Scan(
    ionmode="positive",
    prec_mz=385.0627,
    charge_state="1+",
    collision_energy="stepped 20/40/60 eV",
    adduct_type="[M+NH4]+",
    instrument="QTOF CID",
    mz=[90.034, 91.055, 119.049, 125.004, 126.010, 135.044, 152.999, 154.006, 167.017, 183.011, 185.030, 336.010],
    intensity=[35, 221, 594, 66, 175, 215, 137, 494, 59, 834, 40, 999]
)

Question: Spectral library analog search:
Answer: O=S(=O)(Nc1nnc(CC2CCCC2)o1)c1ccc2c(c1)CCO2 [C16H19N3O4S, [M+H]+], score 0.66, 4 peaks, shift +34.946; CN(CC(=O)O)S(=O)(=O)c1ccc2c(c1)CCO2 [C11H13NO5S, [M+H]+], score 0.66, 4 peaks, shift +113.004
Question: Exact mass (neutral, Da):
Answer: 367.0281
Question: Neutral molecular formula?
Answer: C16H14ClNO5S
Question: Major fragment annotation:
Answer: 336.010 C15H11ClNO4S+, 183.011 C8H7O3S+, 154.006 C7H5ClNO+, 152.999 C7H5O2S+, 135.044 C8H7O2+, 126.010 C6H5ClN+, 119.049 C8H7O+, 91.055 C7H7+
Question: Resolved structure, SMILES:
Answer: COC(=O)c1cc(NS(=O)(=O)c2ccc3c(c2)CCO3)ccc1Cl
Question: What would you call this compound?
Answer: methyl 2-chloro-5-(2,3-dihydro-1-benzofuran-5-sulfonamido)benzoate
